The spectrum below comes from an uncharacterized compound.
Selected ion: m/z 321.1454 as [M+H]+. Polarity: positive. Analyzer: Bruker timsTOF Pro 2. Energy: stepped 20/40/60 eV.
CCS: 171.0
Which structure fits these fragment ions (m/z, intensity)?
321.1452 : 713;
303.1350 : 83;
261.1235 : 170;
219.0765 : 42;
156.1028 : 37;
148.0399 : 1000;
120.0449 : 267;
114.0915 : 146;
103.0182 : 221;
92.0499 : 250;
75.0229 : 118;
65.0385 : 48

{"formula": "C16H20N2O5", "smiles": "NC(=O)c1cccc(C(=O)N(CCC(=O)O)CC2CCCO2)c1", "name": "3-[1-(3-carbamoylphenyl)-N-[(oxolan-2-yl)methyl]formamido]propanoic acid"}
